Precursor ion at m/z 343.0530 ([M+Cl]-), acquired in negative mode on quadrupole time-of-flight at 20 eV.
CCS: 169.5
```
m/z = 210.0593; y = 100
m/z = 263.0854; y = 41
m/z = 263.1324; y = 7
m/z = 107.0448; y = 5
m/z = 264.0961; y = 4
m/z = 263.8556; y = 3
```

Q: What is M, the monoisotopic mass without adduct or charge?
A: 308.0831
Q: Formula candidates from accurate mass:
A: C12H10F2N6O2 (+0.9 ppm), C14H16N2O4S (+1.7 ppm), C17H13ClN4 (+2.4 ppm), C12H18FO6P (+3.6 ppm), C10H20F3O3PS (+4.3 ppm); 62 CHNOPSFCl formulas within 10 ppm
Q: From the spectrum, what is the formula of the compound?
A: C14H16N2O4S
Q: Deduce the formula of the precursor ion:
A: C14H16ClN2O4S-
Q: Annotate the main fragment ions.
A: 264.0961 C13H16N2O2S-; 263.0854 C13H15N2O2S-; 210.0593 C10H12NO2S-
Q: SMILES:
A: C(CC#N)N(CC=C)S(=O)(=O)c1cccc(CC(=O)O)c1
